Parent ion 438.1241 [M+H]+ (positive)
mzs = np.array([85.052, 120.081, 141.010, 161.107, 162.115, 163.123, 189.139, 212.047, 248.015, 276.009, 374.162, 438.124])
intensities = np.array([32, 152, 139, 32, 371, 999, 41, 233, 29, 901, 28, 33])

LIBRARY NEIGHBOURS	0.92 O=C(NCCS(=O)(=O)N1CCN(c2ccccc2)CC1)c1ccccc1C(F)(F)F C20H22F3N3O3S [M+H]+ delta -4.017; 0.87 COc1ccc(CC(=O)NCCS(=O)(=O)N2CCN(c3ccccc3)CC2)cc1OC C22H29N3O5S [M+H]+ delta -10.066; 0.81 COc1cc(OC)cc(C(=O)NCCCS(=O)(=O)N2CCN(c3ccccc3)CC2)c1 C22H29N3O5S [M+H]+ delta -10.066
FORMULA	C20H24ClN3O4S
SMILES	O=C(COc1ccc(Cl)cc1)NCCS(=O)(=O)N1CCN(c2ccccc2)CC1
INSTRUMENT	Orbitrap ID-X
COLLISION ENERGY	30% (normalized)
